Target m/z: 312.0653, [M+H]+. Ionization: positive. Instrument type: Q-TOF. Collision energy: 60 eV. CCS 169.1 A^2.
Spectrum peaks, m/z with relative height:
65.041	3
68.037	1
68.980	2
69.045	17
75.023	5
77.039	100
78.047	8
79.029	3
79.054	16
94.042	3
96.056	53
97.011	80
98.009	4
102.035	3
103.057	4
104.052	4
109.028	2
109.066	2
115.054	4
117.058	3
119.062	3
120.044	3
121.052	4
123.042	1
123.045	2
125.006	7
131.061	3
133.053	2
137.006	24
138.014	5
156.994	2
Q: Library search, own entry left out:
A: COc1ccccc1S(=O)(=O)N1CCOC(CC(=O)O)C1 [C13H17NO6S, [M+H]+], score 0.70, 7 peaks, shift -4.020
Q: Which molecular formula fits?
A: C12H13N3O5S
Q: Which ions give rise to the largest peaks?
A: 97.011 C5H5S+; 96.056 C4H6N3+; 79.054 C6H7+; 77.039 C6H5+; 69.045 C3H5N2+
Q: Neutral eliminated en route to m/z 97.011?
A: C7H9N3O5
Q: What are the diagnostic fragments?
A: 77.039 = phenyl
Q: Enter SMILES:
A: N(c1cnn(C)c1C(=O)O)S(=O)(=O)c1ccccc1OC
Q: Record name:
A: 4-(2-methoxybenzenesulfonamido)-1-methyl-1H-pyrazole-5-carboxylic acid
